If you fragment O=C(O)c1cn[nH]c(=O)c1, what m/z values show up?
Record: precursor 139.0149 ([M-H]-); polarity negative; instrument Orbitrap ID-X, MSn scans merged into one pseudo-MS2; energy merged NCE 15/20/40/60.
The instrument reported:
41.9982 100 CNO-
52.0190 11
95.0246 94 C4H3N2O-
139.0143 15 C5H3N2O3-
